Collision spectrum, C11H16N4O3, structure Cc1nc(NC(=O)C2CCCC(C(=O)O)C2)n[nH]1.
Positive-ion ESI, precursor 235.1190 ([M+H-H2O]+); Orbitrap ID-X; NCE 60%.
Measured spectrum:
125.0453 [100]
99.0661 [41]
81.0695 [33]
79.0538 [7]
82.0395 [6]
57.0444 [4]
58.0397 [3]
